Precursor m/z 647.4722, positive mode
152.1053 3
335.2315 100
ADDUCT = [2M+Na]+
FORMULA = C17H32N2O3
FRAGMENTS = 335.2315 C17H32N2NaO3+
GROUPS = methoxy; urea; piperidine
SMILES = C1(OC)CN(C(=O)NC2CCC(OC(C)C)CC2)CCC1C
INSTRUMENT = Bruker timsTOF Pro 2
COLLISION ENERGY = 60 eV
CCS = 258.3
